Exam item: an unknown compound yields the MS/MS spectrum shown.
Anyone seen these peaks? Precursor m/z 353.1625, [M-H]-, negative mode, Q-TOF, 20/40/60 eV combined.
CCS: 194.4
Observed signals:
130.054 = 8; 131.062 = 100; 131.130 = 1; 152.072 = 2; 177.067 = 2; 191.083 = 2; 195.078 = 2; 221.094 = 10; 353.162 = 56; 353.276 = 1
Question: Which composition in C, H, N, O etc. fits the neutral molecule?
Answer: C19H22N4O3
Question: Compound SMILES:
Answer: Cc1[nH]c(C(=O)NCCn2c(C)nc3ccccc32)c(C)c1C(=O)OC
